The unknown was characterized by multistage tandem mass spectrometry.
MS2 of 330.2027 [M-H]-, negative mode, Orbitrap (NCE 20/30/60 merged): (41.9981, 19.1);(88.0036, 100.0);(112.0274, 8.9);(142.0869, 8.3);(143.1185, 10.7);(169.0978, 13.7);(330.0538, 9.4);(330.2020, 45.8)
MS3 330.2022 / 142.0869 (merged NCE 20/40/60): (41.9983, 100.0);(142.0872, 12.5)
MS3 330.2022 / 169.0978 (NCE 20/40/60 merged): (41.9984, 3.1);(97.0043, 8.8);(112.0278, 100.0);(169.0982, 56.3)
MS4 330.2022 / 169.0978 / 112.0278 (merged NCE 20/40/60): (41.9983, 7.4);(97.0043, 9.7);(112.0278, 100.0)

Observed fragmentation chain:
C15H28N3O5-, minus C8H16N2O3 gives C7H12NO2-
C15H28N3O5-, minus C7H15NO3 gives C8H13N2O2-, minus C4H9 gives C4H4N2O2-
formula: C15H29N3O5
smiles: CNC(=O)C(NC(=O)C(CC(C)C)C(O)C(=O)NO)C(C)(C)C
name: Marimastat
